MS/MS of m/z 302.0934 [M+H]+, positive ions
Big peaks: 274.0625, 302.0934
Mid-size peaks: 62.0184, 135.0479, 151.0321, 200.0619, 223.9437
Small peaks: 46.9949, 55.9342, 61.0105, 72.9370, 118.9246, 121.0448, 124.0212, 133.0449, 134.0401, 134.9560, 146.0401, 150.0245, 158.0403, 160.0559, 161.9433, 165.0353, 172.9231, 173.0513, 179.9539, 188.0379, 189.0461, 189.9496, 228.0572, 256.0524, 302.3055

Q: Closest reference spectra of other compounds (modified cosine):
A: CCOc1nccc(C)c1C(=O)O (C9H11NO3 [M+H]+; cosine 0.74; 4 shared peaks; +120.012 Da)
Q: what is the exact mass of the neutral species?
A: 301.0863
Q: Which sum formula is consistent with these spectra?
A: C15H12FN3O3
Q: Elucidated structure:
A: CCOC(=O)c1cn2cc(-c3ccc(F)cc3)[nH]c(=O)c2n1
Q: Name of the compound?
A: ethyl 6-(4-fluorophenyl)-8-oxo-7H,8H-imidazo[1,2-a]pyrazine-2-carboxylate
Q: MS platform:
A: Orbitrap ID-X
Q: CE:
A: merged NCE 20/30/60/75
